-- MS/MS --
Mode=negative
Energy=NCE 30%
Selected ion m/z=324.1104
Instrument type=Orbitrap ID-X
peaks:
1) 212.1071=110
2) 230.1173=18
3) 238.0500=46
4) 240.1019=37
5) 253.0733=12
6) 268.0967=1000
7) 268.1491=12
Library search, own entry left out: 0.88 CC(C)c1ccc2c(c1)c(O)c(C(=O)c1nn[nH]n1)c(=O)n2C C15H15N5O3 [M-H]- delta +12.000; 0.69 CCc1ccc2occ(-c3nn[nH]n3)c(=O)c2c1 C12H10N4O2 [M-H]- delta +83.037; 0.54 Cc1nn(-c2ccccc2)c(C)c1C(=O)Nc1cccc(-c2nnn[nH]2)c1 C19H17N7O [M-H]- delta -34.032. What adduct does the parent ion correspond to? [M-H]-. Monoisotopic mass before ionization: 325.1175. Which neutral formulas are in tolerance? C16H15N5O3 (+0.6 ppm), C16H23NO2S2 (+2.0 ppm), C12H19F3N3O2P (+3.0 ppm), C11H15F4N5O2 (+4.6 ppm); 23 CHNOPSFCl formulas within 5 ppm. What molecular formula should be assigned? C16H15N5O3. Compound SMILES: CC1n2c(=O)c(C(=O)c3nn[nH]n3)c(O)c3cccc(c32)C1(C)C.
